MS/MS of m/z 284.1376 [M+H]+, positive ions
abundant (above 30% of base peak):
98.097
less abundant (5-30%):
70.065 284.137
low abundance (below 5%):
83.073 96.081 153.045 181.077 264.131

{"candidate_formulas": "C9H22N3O5P (+2.2 ppm), C14H16F3N3 (+2.4 ppm), C10H23Cl2N5 (-9.6 ppm); 21 CHNOPSFCl formulas within 10 ppm", "formula": "C14H16F3N3", "smiles": "CN1CCC(Nc2cc(C#N)ccc2C(F)(F)F)CC1", "name": "3-[(1-methylpiperidin-4-yl)amino]-4-(trifluoromethyl)benzonitrile", "instrument": "Bruker timsTOF Pro 2", "collision_energy": "stepped 20/40/60 eV", "ccs": "162.8"}
